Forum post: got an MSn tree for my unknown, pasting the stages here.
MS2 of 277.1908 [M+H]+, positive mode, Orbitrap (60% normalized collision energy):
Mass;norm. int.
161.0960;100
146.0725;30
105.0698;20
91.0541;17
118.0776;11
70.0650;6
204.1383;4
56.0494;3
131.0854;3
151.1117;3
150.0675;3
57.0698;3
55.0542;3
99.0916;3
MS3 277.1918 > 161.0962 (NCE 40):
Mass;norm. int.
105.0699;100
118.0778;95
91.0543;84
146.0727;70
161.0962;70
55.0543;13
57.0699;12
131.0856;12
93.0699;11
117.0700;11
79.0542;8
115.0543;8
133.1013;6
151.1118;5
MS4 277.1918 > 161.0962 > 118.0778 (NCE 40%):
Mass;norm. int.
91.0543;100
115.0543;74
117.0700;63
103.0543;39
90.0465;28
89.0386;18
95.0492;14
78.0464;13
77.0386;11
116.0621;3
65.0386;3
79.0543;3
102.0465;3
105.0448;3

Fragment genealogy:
C16H25N2O2+ -(C5H12N2O)-> C11H13O+ -(C2H3O)-> C9H10+
formula: C16H24N2O2
smiles: CC(C)(C)c1ccc(C(=O)N2CCNCC(O)C2)cc1
